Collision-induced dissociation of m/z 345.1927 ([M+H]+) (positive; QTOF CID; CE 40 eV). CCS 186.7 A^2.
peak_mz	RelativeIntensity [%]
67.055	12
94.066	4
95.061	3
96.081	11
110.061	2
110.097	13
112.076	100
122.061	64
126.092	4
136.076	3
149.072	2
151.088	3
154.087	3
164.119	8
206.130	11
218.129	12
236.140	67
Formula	C18H24N4O3
Smiles	OC1(Cc2nc(C3CC3)no2)CCCN(Cc2ncc(C3CC3)o2)C1
Name	3-[(3-cyclopropyl-1,2,4-oxadiazol-5-yl)methyl]-1-[(5-cyclopropyl-1,3-oxazol-2-yl)methyl]piperidin-3-ol
